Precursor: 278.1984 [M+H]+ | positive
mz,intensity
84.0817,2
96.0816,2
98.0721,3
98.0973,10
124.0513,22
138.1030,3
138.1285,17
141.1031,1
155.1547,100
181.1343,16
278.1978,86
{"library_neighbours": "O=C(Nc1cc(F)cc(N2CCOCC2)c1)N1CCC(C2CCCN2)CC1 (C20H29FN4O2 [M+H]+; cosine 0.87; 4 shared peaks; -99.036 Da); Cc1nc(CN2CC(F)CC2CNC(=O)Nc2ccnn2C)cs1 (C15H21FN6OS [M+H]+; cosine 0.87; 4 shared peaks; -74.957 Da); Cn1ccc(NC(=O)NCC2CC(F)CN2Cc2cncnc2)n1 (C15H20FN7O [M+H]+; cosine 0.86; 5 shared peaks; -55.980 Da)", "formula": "C14H23N5O", "fragments": "181.1343 C10H17N2O+; 155.1547 C9H19N2+; 138.1285 C9H16N+; 124.0513 C5H6N3O+; 98.0973 C6H12N+", "smiles": "Cn1ccc(NC(=O)NCC2CCCCN2C2CC2)n1", "name": "1-[(1-cyclopropylpiperidin-2-yl)methyl]-3-(1-methyl-1H-pyrazol-3-yl)urea", "instrument": "Bruker timsTOF Pro 2", "collision_energy": "20 eV", "ccs": "166.7"}
